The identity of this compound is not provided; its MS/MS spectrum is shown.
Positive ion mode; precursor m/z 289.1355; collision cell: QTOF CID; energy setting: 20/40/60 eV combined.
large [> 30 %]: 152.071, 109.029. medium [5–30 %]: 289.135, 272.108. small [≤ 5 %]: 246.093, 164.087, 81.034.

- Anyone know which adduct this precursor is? [M+H]+
- What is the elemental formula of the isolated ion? C16H18FN2O2+
- Fragment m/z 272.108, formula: C16H15FNO2+
- Assigned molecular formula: C16H17FN2O2
- Proposed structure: Cc1ccoc1C(=O)N1CCNC(c2cccc(F)c2)C1
